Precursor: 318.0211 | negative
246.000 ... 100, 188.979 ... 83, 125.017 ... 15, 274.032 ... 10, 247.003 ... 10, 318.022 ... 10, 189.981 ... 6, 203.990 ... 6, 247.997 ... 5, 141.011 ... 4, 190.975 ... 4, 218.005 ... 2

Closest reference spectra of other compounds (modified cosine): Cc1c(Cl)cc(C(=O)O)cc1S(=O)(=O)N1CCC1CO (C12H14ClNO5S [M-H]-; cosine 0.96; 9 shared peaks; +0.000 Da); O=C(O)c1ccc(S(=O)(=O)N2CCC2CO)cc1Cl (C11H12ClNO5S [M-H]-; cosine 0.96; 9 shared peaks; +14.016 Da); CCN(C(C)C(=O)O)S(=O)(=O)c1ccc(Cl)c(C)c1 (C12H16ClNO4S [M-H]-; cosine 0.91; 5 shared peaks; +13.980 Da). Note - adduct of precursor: [M-H]-. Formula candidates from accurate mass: C12H14ClNO5S (+0.8 ppm), C7H15Cl2N5O3S (+3.5 ppm), C8H10ClN7O3S (+9.2 ppm); 82 CHNOPSFCl formulas within 10 ppm. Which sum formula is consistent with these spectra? C12H14ClNO5S. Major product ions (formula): 274.032 C11H13ClNO3S-, 246.000 C9H9ClNO3S-, 203.990 C7H7ClNO2S-, 188.979 C7H6ClO2S-, 141.011 C7H6ClO-, 125.017 C7H6Cl-. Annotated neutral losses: CO2 (carbon dioxide) to 274.032. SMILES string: Cc1c(Cl)cc(S(=O)(=O)N2CCC2CO)cc1C(=O)O. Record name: 3-chloro-5-{[2-(hydroxymethyl)azetidin-1-yl]sulfonyl}-2-methylbenzoic acid. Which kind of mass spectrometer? Bruker timsTOF Pro 2. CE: stepped 20/40/60 eV. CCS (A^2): 165.0.
